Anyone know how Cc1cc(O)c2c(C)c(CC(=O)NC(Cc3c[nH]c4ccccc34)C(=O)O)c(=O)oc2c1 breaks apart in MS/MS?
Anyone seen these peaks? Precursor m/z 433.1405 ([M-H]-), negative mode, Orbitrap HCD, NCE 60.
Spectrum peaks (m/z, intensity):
201.0542,999
149.0597,841
116.0496,776
188.0465,466
123.0442,430
229.0489,337
203.0703,319
67.0182,281
142.0651,278
105.0701,180
74.0240,156
159.0802,148
